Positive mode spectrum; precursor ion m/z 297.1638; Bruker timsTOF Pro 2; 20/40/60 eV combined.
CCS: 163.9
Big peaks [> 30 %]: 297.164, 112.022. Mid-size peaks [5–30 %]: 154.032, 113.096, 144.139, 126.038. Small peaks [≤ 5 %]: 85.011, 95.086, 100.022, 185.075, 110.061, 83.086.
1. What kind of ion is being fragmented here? [M+H]+
2. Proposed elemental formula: C15H24N2O2S
3. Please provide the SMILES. Cc1ncsc1CCC(=O)N(C)CCC1CCOCC1
